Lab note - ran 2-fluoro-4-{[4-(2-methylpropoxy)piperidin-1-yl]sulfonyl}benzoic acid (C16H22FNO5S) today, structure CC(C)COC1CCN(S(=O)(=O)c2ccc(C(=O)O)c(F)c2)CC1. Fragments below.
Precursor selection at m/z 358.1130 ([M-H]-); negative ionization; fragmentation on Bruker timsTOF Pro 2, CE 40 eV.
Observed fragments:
{"masses": [294.118, 138.986, 314.123, 157.984, 158.991, 220.101, 220.047, 94.023, 158.999, 220.043, 75.025, 220.039], "heights": [100, 68, 60, 26, 25, 21, 20, 19, 10, 10, 9, 8], "assignment": ["", "C6H3O2S-", "C15H21FNO3S-", "C6H3FO2S-", "", "C9H18NO3S-", "", "C6H3F-", "", "C11H10NO2S-", "", ""]}
Collision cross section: 187.8
